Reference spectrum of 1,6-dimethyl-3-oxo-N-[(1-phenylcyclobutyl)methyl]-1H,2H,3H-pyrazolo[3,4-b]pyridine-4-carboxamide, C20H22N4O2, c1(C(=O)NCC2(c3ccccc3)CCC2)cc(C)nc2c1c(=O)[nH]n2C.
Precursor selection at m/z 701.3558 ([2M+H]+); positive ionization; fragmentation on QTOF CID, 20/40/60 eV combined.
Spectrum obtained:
351.1820=1000 (C20H23N4O2+), 207.0885=159 (C9H11N4O2+), 189.0774=149 (C9H9N4O+), 91.0548=62 (C7H7+), 145.1017=61 (C11H13+), 190.0622=32 (C9H8N3O2+)
